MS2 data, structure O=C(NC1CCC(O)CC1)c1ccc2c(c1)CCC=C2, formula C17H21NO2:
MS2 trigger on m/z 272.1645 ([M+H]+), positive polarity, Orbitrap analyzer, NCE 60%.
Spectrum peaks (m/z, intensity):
41.0384 : 21 <C3H5+>, 44.0129 : 80 <CH2NO+>, 53.0383 : 43 <C4H5+>, 79.0539 : 217 <C6H7+>, 81.0695 : 472 <C6H9+>, 91.0538 : 457 <C7H7+>, 116.0617 : 64 <C9H8+>, 128.0618 : 112 <C10H8+>, 129.0695 : 152 <C10H9+>, 131.0852 : 999 <C10H11+>, 145.0645 : 24 <C10H9O+>, 147.0802 : 67, 157.0644 : 298 <C11H9O+>, 174.0914 : 25 <C11H12NO+>
